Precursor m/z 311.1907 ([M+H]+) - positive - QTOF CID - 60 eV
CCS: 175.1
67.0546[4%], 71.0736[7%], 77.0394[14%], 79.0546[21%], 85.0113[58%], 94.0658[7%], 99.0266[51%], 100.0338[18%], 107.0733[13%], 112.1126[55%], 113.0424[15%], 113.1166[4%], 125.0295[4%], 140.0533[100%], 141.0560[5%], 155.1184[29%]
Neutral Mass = 310.1827
Formula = C15H26N4OS
Smiles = CC(C)c1csc(CNC(=O)NC2CCC(N(C)C)C2)n1
